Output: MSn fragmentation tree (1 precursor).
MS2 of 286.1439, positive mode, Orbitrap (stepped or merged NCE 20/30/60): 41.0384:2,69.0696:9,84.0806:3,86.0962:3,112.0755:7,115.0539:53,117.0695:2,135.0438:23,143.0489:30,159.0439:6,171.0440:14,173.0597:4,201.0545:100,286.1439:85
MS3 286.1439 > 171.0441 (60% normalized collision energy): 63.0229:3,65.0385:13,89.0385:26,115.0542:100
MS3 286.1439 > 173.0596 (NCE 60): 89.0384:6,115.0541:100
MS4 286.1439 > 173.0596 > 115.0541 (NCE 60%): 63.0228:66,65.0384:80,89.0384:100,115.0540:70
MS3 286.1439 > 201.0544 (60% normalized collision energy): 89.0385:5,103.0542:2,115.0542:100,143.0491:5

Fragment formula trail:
C17H20NO3+ -(C6H13NO)-> C11H7O2+
C17H20NO3+ -(C6H11NO)-> C11H9O2+ -(C2H2O2)-> C9H7+
C17H20NO3+ -(C5H11N)-> C12H9O3+
{"adduct": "[M+H]+", "formula": "C17H19NO3", "class": "Alkaloids and derivatives", "np_class": "Alkaloids > Lysine alkaloids", "smiles": "O=C(C=CC=Cc1ccc2c(c1)OCO2)N1CCCCC1", "name": "piperine", "main_family": "Piperaceae"}
